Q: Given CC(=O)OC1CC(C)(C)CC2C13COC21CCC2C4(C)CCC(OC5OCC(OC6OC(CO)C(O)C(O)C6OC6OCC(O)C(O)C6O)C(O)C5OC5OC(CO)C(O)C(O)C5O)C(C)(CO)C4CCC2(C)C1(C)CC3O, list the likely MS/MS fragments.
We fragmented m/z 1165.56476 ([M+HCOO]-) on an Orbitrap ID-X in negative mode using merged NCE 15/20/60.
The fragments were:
# Peak m/z;relative abundance;annotation
131.03479;10;C5H7O4-
113.02420;42;C5H5O3-
101.02413;51;C4H5O3-
95.01379;8;C5H3O2-
89.02414;33;C3H5O3-
85.02916;66;C4H5O2-
83.01356;17;C4H3O2-
73.02925;15;C3H5O2-
71.01353;100;C3H3O2-
59.01352;27;C2H3O2-
